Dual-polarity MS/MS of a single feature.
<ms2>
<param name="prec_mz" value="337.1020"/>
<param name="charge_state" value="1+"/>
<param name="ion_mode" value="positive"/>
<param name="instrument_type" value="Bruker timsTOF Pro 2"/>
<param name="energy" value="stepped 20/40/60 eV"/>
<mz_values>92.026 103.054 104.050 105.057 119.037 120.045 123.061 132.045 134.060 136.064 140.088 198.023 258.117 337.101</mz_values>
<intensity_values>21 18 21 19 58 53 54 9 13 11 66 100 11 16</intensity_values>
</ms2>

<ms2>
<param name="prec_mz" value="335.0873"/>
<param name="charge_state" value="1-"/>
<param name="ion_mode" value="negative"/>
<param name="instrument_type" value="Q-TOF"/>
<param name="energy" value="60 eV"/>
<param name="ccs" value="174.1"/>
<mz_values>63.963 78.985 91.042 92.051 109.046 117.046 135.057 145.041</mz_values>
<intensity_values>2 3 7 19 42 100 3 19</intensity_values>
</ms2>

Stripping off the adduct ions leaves 336.0947 from 337.1020 as [M+H]+; 336.0946 from 335.0873 as [M-H]-.
What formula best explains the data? C16H17FN2O3S. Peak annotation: from the [M+H]+ precursor, 198.023 C8H8NO3S+; 140.088 C8H11FN+; 123.061 C8H8F+; 120.045 C7H6NO+; 119.037 C7H5NO+. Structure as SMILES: CS(=O)(=O)Nc1ccccc1C(=O)NCCc1ccccc1F. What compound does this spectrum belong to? N-[2-(2-fluorophenyl)ethyl]-2-methanesulfonamidobenzamide.
